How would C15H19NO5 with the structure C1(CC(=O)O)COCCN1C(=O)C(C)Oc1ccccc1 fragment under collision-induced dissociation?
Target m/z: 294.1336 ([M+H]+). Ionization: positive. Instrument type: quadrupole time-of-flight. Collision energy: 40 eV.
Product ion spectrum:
77.039;58%
86.061;59%
91.055;13%
93.070;38%
98.061;6%
99.068;5%
103.055;9%
112.076;12%
121.065;100%
141.078;4%
146.082;4%
172.097;6%
CCS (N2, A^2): 164.8
